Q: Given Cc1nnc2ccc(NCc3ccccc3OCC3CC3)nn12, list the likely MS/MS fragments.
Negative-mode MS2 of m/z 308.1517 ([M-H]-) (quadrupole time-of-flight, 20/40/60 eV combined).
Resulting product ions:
strong (>30%): 133.0518 [C6H5N4-] 308.1523 [C17H18N5O-]
medium (5-30%): 93.0355 [C6H5O-] 106.0418 148.0630 [C6H6N5-]
weak (<5%): 89.0149 105.0469 236.0940 [C13H10N5-] 254.1047 [C13H12N5O-] 281.1407 [C16H17N4O-]
CCS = 177.4
